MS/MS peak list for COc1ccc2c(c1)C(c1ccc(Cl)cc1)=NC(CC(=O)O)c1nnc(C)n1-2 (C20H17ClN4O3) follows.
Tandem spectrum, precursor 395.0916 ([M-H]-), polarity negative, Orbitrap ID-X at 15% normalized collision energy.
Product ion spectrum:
Intense (>30%): [351.100 [C19H16ClN4O-]]
Moderate (5-30%): [383.089 [C19H16ClN4O3-]]
Faint (<5%): [107.035 / 365.079 [C19H14ClN4O2-]]
